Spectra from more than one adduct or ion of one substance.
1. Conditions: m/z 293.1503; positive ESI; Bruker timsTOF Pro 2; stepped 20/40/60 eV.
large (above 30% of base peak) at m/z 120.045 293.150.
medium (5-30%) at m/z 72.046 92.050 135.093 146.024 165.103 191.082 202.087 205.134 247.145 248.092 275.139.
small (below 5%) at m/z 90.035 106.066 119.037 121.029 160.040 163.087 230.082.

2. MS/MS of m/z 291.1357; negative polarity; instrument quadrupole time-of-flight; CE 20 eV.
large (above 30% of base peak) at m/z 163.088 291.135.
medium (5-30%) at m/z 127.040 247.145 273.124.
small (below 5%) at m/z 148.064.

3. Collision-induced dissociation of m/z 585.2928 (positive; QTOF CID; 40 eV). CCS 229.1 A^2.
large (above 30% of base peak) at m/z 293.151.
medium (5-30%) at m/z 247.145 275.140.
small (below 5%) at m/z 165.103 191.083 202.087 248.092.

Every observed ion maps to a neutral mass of 292.1430 from 293.1503 as [M+H]+; 292.1430 from 291.1357 as [M-H]-; 292.1428 from 585.2928 as [2M+H]+.
1. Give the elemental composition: C15H20N2O4
2. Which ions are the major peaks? from the [M-H]- precursor, 273.124 C15H17N2O3-, 247.145 C14H19N2O2-, 163.088 C9H11N2O-, 127.040 C6H7O3-
3. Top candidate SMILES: CN(C)C(=O)c1ccc(NC(=O)CC(C)(C)C(=O)O)cc1
4. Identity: 3-{[4-(dimethylcarbamoyl)phenyl]carbamoyl}-2,2-dimethylpropanoic acid
